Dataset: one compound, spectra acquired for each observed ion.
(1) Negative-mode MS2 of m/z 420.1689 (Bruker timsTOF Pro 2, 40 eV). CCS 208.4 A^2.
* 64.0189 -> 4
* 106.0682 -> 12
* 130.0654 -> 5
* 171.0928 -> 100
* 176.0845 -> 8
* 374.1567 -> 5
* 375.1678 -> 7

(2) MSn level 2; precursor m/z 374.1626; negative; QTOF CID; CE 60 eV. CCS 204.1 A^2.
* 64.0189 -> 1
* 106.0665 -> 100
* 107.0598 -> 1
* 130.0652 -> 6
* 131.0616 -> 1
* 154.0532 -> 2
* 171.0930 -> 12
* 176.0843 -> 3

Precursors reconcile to 375.1707 from 420.1689 as [M+HCOO]-; 375.1699 from 374.1626 as [M-H]-.
Question: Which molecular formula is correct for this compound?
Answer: C21H21N5O2
Question: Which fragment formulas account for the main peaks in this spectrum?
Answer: from the [M-H]- precursor, 176.0843 C9H10N3O-, 171.0930 C11H11N2-, 130.0652 C9H8N-, 106.0665 C7H8N-
Question: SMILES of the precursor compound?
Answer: Cc1cccc(-n2ncc(C(=O)Nc3cccc(N4CCNC4=O)c3)c2C)c1
